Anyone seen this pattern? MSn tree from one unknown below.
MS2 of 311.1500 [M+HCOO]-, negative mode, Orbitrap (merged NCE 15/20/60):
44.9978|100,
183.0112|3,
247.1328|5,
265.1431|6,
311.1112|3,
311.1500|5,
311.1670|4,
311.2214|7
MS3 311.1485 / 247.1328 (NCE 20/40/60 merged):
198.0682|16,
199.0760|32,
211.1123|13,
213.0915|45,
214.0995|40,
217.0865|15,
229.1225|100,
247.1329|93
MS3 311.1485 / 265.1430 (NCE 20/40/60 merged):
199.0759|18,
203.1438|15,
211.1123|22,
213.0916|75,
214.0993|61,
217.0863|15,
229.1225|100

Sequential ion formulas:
C16H23O6-, minus CH4O3 gives C15H19O3-
C16H23O6-, minus CH2O2 gives C15H21O4-
Give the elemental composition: C15H22O4. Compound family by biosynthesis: Terpenoids; Sesquiterpenoids; Guaiane sesquiterpenoids. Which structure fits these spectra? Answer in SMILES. CC1=C2CC3C(CCC3(C)O)C(C)(O)CC2OC1=O. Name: Zedoalactone c.
